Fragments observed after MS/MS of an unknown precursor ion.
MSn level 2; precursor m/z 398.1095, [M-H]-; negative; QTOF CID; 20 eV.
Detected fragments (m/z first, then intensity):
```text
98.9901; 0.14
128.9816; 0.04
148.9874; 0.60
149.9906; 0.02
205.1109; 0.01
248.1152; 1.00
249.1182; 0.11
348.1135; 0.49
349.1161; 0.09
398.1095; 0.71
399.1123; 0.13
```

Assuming [M-H]-, subtracting the adduct gives 398.1095 + 1.0073 = 399.1168 Da for the neutral.
Elemental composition C16H19F2N5O3S (-2.2 ppm, RDBE 9), picked from 156 formulas within 10 ppm.
Can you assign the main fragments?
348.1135 C15H18N5O3S-, loss of CF2
248.1152 C11H14N5O2-, loss of C5H4F2OS
148.9874 C5H3F2OS-, loss of C11H15N5O2
128.9816 C5H2FOS-, loss of C11H16FN5O2
Substructure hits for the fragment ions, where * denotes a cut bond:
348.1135 *Oc1ccsc1C(=O)Nc1ncn(CC(=O)N2CCCCCC2)n1
248.1152 *C(=O)Nc1ncn(CC(=O)N2CCCCCC2)n1
148.9874 *c1sccc1OC(F)F
Confirmed: O=C(Nc1ncn(CC(=O)N2CCCCCC2)n1)c1sccc1OC(F)F (C16H19F2N5O3S).
